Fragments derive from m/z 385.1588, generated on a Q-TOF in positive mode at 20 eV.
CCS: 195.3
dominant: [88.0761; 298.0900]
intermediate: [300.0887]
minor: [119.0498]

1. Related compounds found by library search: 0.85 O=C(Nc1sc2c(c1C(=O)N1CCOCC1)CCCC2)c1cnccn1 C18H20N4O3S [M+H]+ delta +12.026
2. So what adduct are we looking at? [M+H]+
3. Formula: C21H24N2O3S
4. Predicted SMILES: Cc1ccc(C(=O)Nc2sc3c(c2C(=O)N2CCOCC2)CCCC3)cc1
